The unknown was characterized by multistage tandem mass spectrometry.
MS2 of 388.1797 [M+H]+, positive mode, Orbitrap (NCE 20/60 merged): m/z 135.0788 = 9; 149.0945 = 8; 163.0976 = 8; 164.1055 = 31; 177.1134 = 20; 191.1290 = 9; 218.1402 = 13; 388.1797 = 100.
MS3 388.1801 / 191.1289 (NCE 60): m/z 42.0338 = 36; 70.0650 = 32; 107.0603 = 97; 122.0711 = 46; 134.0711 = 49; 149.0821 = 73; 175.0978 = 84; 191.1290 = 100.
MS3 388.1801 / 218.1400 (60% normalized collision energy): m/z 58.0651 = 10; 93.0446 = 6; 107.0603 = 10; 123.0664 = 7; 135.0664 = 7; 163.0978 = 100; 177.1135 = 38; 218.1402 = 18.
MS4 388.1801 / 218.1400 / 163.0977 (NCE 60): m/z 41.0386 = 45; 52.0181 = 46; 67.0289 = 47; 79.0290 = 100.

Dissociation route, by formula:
C19H26N5O2S+, minus C9H11NO2S gives C10H15N4+
C19H26N5O2S+, minus C8H10O2S gives C11H16N5+, minus C3H5N gives C8H11N4+
FORMULA	C19H25N5O2S
NAME	1-(3,4-DIMETHYLBENZENESULFONYL)-4-{2-METHYL-2H,3H-IMIDAZO[1,2-C]PYRIMIDIN-7-YL}PIPERAZINE
SMILES	Cc1ccc(S(=O)(=O)N2CCN(C3=CC4=NC(C)CN4C=N3)CC2)cc1C
